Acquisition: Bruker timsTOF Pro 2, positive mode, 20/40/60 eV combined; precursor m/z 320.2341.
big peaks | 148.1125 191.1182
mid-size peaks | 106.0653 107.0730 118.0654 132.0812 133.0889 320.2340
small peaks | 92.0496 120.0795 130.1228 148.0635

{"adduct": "[M+H]+", "formula": "C18H29N3O2", "smiles": "n1cccc(C)c1C(NC(=O)N1CCOC(C)(CC)C1)C(C)C"}
